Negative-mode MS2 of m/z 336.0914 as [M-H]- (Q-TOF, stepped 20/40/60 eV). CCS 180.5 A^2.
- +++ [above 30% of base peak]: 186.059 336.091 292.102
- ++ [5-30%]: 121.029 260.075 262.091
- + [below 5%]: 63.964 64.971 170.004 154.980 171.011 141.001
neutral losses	CO2 (carbon dioxide) to 292.102
formula	C16H19NO5S
groups	carboxylic acid; methoxy; sulfonamide; benzene ring; pyrrolidine
smiles	COc1ccc(C(=O)O)cc1S(=O)(=O)N1CC2CC=CCC2C1
name	3-[(3aR,7aS)-2,3,3a,4,7,7a-hexahydro-1H-isoindole-2-sulfonyl]-4-methoxybenzoic acid
